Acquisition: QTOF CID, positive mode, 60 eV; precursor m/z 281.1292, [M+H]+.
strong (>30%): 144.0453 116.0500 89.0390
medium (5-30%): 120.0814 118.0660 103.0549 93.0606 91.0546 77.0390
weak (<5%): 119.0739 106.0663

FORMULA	C17H16N2O2
SMILES	O=C(Nc1ccc(CCO)cc1)c1c[nH]c2ccccc12
NAME	N-[4-(2-hydroxyethyl)phenyl]-1H-indole-3-carboxamide
